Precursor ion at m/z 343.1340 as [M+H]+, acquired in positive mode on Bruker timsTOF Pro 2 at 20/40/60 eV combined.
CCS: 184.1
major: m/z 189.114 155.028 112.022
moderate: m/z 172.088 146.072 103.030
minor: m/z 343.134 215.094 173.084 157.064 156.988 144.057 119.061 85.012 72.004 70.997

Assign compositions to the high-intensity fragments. 189.114 C10H13N4+; 173.084 C9H9N4+; 172.088 C10H10N3+; 155.028 C6H7N2OS+; 146.072 C8H8N3+; 112.022 C5H6NS+; 103.030 C6H3N2+. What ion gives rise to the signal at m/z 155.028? C6H7N2OS+. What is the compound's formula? C16H18N6OS. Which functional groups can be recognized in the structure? aniline nitrogen, nitrile, urea, pyridine, piperazine, thiazole. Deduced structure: N1(c2cc(C#N)ccn2)CCN(C(=O)NCc2nc(C)cs2)CC1.
